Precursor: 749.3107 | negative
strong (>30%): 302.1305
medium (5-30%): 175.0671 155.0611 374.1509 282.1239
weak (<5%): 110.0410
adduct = [2M-H]-
formula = C19H22FN3O4
fragments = 302.1305 C16H17FN3O2-; 282.1239 C16H16N3O2-; 175.0671 C10H8FN2-; 155.0611 C10H7N2-
rdbe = 10
smiles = c1cccc(-n2ncc(C(=O)N(CCC(=O)O)C3CCOCC3)c2C)c1F
instrument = Bruker timsTOF Pro 2
collision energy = 60 eV
ccs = 270.2
